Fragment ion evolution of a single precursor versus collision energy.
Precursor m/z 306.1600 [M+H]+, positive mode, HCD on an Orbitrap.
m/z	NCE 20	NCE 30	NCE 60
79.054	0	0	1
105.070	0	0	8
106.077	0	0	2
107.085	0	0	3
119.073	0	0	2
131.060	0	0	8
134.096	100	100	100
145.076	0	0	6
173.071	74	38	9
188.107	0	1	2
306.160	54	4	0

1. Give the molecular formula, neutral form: C19H19N3O
2. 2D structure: Cc1cccc(N2CC(c3nc4ccccc4[nH]3)CC2=O)c1C
